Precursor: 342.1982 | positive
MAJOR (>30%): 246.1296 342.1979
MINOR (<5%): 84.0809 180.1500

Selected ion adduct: [M+H]+
Neutral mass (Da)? 341.1903
MolecularFormula: C20H24FN3O
Compound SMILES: Cc1cc(C)n(CC2CCCN2C(=O)C2CC2c2ccc(F)cc2)n1
MS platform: Bruker timsTOF Pro 2
Collision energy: 20 eV
Collision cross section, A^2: 188.1
